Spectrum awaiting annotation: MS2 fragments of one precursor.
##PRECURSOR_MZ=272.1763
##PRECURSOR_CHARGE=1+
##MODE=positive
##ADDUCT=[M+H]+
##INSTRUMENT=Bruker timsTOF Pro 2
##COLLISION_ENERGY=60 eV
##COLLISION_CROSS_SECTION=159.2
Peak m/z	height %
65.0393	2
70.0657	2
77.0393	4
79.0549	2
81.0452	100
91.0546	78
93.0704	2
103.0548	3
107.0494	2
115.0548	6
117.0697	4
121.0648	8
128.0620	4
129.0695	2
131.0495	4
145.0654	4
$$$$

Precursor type [M+H]+; M(neutral) = 272.1763 - 1.0073 = 271.1690 Da.
Entry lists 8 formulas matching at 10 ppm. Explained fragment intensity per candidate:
C16H21N3O +2.1 ppm, 100%
C13H22FN3O2 -2.1 ppm, 95%
C14H26NO2P -4.0 ppm, 90%
Fragment-based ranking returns C16H21N3O; error = +2.1 ppm, RDBE = 8.
Key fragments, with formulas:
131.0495 C9H7O+, loss of C7H15N3
121.0648 C8H9O+, loss of C8H13N3
115.0548 C9H7+, loss of C7H15N3O
91.0546 C7H7+, loss of C9H15N3O; benzyl/tropylium
81.0452 C4H5N2+, loss of C12H17NO
These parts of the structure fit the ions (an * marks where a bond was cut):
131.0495 *C(*)Cc1ccccc1OC
121.0648 *Cc1ccccc1OC
91.0546 *Cc1ccccc1*
81.0452 *Cc1ccn[nH]1
Structure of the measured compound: 5-({2-[(2-methoxyphenyl)methyl]pyrrolidin-1-yl}methyl)-1H-pyrazole, C16H21N3O, C1CCN(Cc2ccn[nH]2)C1Cc1ccccc1OC.
